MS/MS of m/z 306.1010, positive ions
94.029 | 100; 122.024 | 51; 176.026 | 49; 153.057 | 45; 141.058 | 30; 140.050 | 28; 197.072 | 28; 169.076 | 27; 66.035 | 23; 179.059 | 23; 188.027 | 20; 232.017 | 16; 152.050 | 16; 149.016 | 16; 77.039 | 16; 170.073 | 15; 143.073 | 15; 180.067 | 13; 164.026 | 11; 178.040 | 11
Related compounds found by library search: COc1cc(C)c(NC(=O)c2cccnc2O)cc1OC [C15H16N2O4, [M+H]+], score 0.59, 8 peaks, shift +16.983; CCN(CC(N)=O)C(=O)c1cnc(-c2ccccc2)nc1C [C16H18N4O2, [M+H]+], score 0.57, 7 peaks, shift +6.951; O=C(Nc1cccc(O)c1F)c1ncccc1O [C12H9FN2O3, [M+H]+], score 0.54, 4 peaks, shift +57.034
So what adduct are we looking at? [M+H]+
Q: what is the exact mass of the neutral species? 305.0931
Which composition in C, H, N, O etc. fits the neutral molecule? C15H16ClN3O2
Note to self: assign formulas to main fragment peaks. 232.017 C12H7ClNO2+, 197.072 C12H9N2O+, 179.059 C12H7N2+, 169.076 C11H9N2+, 149.016 C9H6Cl+, 122.024 C6H4NO2+, 94.029 C5H4NO+, 66.035 C4H4N+
Propose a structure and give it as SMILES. c1cc(Cl)c(CN(C)C)cc1NC(=O)c1cc[nH]c(=O)c1
What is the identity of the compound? N-{4-chloro-3-[(dimethylamino)methyl]phenyl}-2-oxo-1,2-dihydropyridine-4-carboxamide
MS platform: Bruker timsTOF Pro 2
Collision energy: 60 eV
CCS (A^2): 178.2
